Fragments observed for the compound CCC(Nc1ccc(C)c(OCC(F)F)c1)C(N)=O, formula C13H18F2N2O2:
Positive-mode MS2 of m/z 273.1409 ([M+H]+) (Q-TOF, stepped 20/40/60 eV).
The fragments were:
m/z,intensità %
77.039,3
91.055,3
93.071,2
120.081,5
121.064,8
148.076,32
163.100,10
186.074,2
198.073,6
212.089,2
213.097,5
228.121,100
Collision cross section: 163.6
